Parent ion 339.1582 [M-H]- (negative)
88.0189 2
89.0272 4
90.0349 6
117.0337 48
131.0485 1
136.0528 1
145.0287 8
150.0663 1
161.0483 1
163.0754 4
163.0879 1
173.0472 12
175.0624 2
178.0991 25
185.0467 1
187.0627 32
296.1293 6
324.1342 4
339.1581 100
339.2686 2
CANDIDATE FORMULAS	C17H20N6O2 (+2.1 ppm), C9H21F5N6O2 (+2.5 ppm), C14H24ClF3N4 (+3.9 ppm), C21H24O4 (-5.8 ppm); 50 CHNOPSFCl formulas within 10 ppm
FORMULA	C17H20N6O2
FRAGMENTS	187.0627 C9H7N4O-; 178.0991 C9H12N3O-; 173.0472 C8H5N4O-; 90.0349 C6H4N-; 89.0272 C6H3N-
SMILES	COc1c(C2CCCN2C(=O)c2ccc3[nH]nnc3c2)c(C)nn1C
INSTRUMENT	Bruker timsTOF Pro 2
COLLISION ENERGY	20/40/60 eV combined
CCS	180.2
